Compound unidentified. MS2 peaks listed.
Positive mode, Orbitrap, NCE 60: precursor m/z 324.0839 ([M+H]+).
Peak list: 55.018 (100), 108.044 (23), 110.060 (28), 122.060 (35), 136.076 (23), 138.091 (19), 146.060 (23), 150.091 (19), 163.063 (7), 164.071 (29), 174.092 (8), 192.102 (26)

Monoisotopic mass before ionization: 323.0762
Write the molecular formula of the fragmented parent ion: C14H18N3O2S2+
List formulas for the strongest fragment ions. 164.071 C9H10NO2+; 122.060 C7H8NO+; 55.018 C3H3O+
State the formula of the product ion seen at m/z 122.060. C7H8NO+
Proposed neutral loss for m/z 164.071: C5H8N2S2
Give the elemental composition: C14H17N3O2S2
Determine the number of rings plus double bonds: 8
Q: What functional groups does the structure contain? amide; thioether; benzene ring
Structural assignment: CCOc1ccc(NC(=O)CCSc2nnc(C)s2)cc1
Which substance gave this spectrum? N-(4-ethoxyphenyl)-3-[(5-methyl-1,3,4-thiadiazol-2-yl)sulfanyl]propanamide
